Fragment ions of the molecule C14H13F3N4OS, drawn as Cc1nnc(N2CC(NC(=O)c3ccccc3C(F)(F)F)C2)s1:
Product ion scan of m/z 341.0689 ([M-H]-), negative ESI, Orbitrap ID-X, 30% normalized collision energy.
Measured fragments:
145.0273[1000] = C7H4F3- | 167.0400[152] = C6H7N4S- | 195.0350[110] = C7H7N4OS- | 57.9756[96] | 41.9984[94] = CNO- | 189.0173[50] | 341.0703[31] = C14H12F3N4OS-
